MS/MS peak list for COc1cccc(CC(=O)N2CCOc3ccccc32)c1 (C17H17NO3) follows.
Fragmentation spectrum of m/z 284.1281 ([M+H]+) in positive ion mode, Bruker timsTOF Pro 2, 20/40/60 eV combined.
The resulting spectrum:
m/z | intensité | attribution
--- | --- | ---
77.039 | 9 | C6H5+
78.047 | 6 | C6H6+
91.055 | 28 | C7H7+
106.042 | 3 | C7H6O+
106.065 | 12 | C7H8N+
121.065 | 100 | C8H9O+
136.076 | 65 | C8H10NO+
284.128 | 11 | C17H18NO3+
